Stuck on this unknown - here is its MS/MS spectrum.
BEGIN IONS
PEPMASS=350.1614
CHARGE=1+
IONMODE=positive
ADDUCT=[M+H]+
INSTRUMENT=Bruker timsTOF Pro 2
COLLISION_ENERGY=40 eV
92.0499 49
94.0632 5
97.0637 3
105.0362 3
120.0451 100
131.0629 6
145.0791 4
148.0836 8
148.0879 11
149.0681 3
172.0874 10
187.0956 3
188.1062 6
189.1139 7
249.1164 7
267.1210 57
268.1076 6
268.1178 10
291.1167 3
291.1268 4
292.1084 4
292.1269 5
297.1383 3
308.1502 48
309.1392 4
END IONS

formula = C19H19N5O2
smiles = CC(=O)Nc1cc(C)nn1-c1ccc(NC(=O)c2cccnc2C)cc1
name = N-[4-(5-acetamido-3-methyl-1H-pyrazol-1-yl)phenyl]-2-methylpyridine-3-carboxamide
